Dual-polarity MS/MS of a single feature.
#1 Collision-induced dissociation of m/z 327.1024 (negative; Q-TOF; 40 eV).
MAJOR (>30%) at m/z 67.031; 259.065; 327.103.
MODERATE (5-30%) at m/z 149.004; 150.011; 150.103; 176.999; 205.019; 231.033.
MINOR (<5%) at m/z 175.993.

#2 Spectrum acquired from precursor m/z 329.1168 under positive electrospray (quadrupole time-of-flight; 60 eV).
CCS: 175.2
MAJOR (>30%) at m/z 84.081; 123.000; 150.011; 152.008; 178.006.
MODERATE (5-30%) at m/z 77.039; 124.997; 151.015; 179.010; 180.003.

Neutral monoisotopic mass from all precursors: 328.1097 from 327.1024 as [M-H]-, 328.1095 from 329.1168 as [M+H]+.
FORMULA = C17H17ClN4O
FRAGMENTS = from the [M-H]- precursor, 259.065 C14H12ClN2O-; 231.033 C12H8ClN2O-; 205.019 C10H6ClN2O-; 149.004 C8H4ClN-; 67.031 C3H3N2-
SMILES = O=C(c1c[nH]c2cc(Cl)ccc12)N1CCCC(n2cccn2)C1
